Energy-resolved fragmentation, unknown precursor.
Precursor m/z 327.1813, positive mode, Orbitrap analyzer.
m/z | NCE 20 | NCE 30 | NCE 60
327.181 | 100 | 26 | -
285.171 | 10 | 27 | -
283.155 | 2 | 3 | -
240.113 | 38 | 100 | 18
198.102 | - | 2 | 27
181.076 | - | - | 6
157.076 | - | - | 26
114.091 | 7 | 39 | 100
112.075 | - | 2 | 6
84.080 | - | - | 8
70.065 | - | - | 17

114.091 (C6H12NO+) becomes the base peak at high energy, while 327.181 (C18H23N4O2+) holds that role at low energy.
Q: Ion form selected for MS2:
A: [M+H]+
Q: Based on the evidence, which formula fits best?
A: C18H22N4O2
Q: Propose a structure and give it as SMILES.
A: CC(=O)c1c(C)nn2c3ccccc3n(CCN3CCOCC3)c12
